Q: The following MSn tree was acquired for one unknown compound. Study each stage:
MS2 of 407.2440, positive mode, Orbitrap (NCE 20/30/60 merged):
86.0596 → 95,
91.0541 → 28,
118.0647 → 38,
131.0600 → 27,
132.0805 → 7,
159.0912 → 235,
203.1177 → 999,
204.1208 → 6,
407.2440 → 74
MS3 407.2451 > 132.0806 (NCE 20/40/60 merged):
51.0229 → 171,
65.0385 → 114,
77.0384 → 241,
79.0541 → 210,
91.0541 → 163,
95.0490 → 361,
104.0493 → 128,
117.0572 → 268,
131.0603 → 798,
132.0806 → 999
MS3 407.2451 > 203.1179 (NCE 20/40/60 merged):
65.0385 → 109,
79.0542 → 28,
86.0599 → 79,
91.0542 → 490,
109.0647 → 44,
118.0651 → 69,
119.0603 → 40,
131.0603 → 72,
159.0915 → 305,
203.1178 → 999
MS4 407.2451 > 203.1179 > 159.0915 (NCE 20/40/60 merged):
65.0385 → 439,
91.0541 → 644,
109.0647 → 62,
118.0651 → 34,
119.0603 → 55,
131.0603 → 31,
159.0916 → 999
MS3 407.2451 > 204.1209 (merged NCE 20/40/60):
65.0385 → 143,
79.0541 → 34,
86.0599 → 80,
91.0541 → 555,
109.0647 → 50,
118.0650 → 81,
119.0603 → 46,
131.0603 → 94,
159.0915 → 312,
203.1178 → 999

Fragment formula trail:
C24H31N4O2+ -(C12H16N2O)-> C12H15N2O+ -(C2H4O)-> C10H11N2+
Adduct	[M+H]+
Formula	C24H30N4O2
Name	4-methyl-N-{2-[(4-methylphenyl)imino]-1,2-dimorpholin-4-ylethylidene}aniline
Smiles	Cc1ccc(N=C(C(=Nc2ccc(C)cc2)N2CCOCC2)N2CCOCC2)cc1
